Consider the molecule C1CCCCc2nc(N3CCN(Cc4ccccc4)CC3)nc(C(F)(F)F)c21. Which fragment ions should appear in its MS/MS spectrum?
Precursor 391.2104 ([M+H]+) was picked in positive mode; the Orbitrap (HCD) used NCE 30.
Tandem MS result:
81.0333 (0.033)
91.0540 (0.424) = C7H7+
134.0963 (0.043) = C9H12N+
258.1215 (0.445) = C12H15F3N3+
286.1529 (0.059) = C14H19F3N3+
299.1481 (0.284) = C14H18F3N4+
348.1679 (0.030) = C19H21F3N3+
391.2101 (1.000) = C21H26F3N4+
